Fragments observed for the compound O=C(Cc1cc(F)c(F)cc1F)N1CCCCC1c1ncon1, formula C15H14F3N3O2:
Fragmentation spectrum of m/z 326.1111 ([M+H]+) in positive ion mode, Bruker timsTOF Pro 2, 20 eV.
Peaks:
mz         norm. int.
---------------------
84.0816    941
126.1034   54
145.0266   216
154.0982   858
256.0946   999
281.0898   26
298.1165   34
326.1115   385
Collision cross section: 167.3
